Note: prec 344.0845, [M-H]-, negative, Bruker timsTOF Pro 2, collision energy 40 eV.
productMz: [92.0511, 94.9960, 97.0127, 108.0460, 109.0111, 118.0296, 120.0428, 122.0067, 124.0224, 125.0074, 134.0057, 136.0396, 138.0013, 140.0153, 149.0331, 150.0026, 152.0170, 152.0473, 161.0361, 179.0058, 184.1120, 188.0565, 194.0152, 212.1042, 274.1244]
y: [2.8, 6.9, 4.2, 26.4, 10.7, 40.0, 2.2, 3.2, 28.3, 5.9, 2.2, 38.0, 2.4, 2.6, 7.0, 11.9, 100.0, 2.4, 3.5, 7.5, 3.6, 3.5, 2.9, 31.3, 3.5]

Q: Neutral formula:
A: C14H20ClN3O3S
Q: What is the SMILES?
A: O=C(CNC(=O)Cc1ccc(Cl)s1)NCCN1CCOCC1
